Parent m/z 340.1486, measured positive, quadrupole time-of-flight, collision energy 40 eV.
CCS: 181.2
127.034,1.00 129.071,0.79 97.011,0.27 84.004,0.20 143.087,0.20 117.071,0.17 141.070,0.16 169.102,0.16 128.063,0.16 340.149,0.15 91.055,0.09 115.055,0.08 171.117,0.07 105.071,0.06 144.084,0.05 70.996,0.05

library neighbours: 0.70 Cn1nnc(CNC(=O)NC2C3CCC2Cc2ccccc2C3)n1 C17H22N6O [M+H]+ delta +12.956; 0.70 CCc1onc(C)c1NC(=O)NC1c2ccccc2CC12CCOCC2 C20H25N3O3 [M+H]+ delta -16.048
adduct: [M+H]+
formula: C19H21N3OS
diagnostic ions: 91.055 = benzyl/tropylium
groups: amide, benzene ring
smiles: C1(c2nnsc2C(=O)NC2C3CCC2Cc2ccccc2C3)CC1
